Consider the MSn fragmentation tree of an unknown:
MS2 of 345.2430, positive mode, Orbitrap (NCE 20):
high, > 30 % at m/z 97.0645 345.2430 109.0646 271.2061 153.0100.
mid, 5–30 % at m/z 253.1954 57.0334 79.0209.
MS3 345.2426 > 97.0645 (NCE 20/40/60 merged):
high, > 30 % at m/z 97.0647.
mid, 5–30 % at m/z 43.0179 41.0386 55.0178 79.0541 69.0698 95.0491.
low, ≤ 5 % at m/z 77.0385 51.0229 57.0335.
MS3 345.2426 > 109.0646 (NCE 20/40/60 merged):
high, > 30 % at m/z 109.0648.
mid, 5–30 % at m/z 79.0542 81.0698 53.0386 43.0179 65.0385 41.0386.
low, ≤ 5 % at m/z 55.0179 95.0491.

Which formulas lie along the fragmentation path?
C22H33O3+ -(C16H24O2)-> C6H9O+
C22H33O3+ -(C15H24O2)-> C7H9O+
{"adduct": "[M+H]+", "formula": "C22H32O3", "smiles": "CCC(=O)OC1CCC2C3CCC4=CC(=O)CCC4(C)C3CCC12C", "name": "testosterone propionate"}
